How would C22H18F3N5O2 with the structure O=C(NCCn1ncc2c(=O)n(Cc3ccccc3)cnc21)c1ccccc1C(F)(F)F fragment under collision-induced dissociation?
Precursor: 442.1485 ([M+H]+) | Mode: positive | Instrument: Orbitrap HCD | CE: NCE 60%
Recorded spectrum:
# S [>30%]
173.0207 [C8H4F3O+], 150.0346 [C8H5FNO+], 130.0284 [C8H4NO+], 91.0539 [C7H7+]
# M [5-30%]
145.0256 [C7H4F3+], 216.0631 [C10H9F3NO+], 196.0566 [C10H8F2NO+], 253.1084 [C14H13N4O+]
# W [<5%]
257.0355, 176.0506 [C10H7FNO+], 112.0753, 65.0383
